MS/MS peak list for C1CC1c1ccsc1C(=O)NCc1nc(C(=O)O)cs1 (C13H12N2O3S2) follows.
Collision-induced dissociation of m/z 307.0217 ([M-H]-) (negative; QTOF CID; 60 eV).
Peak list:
strong (>30%): 70.9838 71.9919 111.0016 112.0089 113.0177 123.0267
medium (5-30%): 97.9936 120.9991 122.0183 122.0225 154.9990 201.0132
